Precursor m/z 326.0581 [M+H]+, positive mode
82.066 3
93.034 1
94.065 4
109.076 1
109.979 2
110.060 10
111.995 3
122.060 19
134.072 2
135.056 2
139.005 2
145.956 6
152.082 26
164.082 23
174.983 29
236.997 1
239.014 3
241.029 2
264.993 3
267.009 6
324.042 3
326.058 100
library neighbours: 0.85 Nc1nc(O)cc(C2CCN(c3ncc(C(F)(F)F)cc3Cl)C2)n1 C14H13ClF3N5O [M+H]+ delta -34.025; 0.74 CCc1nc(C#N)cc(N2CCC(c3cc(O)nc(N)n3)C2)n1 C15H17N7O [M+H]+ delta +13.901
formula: C13H13Cl2N5O
precursor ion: C13H14Cl2N5O+
smiles: Nc1nc(O)cc(C2CCN(c3ncc(Cl)cc3Cl)C2)n1
instrument: Bruker timsTOF Pro 2
collision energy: 20/40/60 eV combined
ccs: 168.8
